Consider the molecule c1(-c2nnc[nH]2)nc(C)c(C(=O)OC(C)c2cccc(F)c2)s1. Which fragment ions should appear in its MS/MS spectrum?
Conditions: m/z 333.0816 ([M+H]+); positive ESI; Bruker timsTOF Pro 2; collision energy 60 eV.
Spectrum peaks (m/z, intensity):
>30%: 112.0219	156.0119	167.0393	211.0288
5-30%: 70.9958	72.0035	85.0111	93.0453	95.0356	110.0064 [C5H4NS+]	125.0173	128.0170 [C5H6NOS+]
